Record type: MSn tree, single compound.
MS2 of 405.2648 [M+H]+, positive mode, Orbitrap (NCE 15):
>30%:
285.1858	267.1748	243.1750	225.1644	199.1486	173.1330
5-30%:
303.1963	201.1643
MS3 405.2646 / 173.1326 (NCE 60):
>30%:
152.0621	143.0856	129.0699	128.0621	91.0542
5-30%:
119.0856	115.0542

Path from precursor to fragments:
C24H37O5+, minus C11H20O5 gives C13H17+
1. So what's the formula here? C24H36O5
2. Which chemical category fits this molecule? Lactones / Delta valerolactones
3. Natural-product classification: Polyketides; Cyclic polyketides; Monacolins and Monacolin derivatives
4. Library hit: lovastatin
5. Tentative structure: CCC(C)C(=O)OC1CC(C)C=C2C=CC(C)C(CCC3CC(O)CC(=O)O3)C21
